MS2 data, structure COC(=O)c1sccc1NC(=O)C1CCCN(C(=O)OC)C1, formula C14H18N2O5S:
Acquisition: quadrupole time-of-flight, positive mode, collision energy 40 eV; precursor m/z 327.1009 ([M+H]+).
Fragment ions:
# intense (>30%)
142.087 [C7H12NO2+] / 151.981 [C6H2NO2S+]
# moderate (5-30%)
70.065 [C4H8N+] / 84.081 [C5H10N+] / 82.065 [C5H8N+] / 98.096 [C6H12N+] / 169.007 / 94.065 [C6H8N+] / 110.060 [C6H8NO+]
# faint (<5%)
263.048 [C12H11N2O3S+] / 112.076 [C6H10NO+] / 126.001 [C5H4NOS+] / 96.081 [C6H10N+] / 235.054 [C11H11N2O2S+]
CCS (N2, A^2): 171.8
